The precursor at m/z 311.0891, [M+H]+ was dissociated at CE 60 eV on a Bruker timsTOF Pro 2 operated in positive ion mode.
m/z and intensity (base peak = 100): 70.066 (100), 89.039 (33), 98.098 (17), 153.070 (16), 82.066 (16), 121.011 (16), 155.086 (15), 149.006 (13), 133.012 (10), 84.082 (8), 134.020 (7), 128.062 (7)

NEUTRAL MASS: 310.0810
PRECURSOR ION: C14H19N2O2S2+
FRAGMENTS: 133.012 C8H5S+; 98.098 C6H12N+; 84.082 C5H10N+; 82.066 C5H8N+; 70.066 C4H8N+
FORMULA: C14H18N2O2S2
RDBE: 7
GROUPS: tertiary amine, sulfonamide, benzene ring, thiophene
SMILES: CN(C)C1(CNS(=O)(=O)c2csc3ccccc23)CC1
